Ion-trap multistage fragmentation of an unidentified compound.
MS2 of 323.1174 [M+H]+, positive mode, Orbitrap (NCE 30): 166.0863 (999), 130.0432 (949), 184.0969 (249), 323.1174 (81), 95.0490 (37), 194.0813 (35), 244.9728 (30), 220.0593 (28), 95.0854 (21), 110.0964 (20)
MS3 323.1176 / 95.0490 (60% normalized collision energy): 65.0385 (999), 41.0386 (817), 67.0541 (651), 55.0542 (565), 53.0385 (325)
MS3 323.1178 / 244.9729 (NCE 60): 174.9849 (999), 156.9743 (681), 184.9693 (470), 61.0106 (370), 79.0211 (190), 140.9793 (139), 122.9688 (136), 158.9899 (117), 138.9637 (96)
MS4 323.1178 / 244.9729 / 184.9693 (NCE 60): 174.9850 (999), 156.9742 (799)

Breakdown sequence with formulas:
C14H19N4O3S+, minus C8H12N4O2S gives C6H7O+
Determine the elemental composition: C14H18N4O3S
Which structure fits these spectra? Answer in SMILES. CCc1nnc(NC(=O)CN2C(=O)C3CCCCC3C2=O)s1
